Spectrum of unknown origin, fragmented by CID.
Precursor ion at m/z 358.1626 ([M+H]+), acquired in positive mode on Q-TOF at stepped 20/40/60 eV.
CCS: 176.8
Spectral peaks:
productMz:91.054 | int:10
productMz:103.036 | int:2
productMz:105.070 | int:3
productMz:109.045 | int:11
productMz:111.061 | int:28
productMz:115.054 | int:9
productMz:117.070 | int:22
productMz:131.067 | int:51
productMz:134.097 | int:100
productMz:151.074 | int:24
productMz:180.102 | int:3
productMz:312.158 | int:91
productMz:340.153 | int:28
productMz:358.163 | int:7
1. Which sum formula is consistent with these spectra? C18H22F3NO3
2. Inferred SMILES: C1(C(F)(F)F)CCCC(C(=O)NCC(C)(C(=O)O)c2ccccc2)C1
